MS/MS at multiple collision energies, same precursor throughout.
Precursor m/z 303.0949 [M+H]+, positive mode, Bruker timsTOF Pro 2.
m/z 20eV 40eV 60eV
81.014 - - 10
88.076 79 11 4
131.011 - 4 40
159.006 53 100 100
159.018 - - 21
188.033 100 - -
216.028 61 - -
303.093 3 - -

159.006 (C7H2F3O+) becomes the base peak at high energy, while 188.033 (C8H5F3NO+) holds that role at low energy.
Which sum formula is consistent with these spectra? C13H13F3N2O3. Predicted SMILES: O=C(NCC(=O)N1CCOCC1)c1ccc(F)c(F)c1F. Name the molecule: 2,3,4-trifluoro-N-[2-(morpholin-4-yl)-2-oxoethyl]benzamide.
